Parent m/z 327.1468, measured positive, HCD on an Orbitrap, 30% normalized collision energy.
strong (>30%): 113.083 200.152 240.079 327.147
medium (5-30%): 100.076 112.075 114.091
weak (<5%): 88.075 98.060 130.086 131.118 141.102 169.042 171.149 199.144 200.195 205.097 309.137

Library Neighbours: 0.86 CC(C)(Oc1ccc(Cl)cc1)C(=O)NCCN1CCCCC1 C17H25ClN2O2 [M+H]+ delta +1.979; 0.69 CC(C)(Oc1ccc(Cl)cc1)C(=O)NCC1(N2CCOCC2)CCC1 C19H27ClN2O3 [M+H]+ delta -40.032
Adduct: [M+H]+
Formula: C16H23ClN2O3
Fragments: 240.079 C12H15ClNO2+, 200.152 C10H20N2O2+, 113.083 C6H11NO+, 112.075 C6H10NO+, 100.076 C5H10NO+
Neutral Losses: C4H9NO (morpholine) to 240.079
Diagnostic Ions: 100.076 = methylene-morpholinium
Rdbe: 6
Name: 2-(4-chlorophenoxy)-2-methyl-N-(2-morpholin-4-ylethyl)propanamide
Smiles: CC(C)(Oc1ccc(Cl)cc1)C(=O)NCCN1CCOCC1
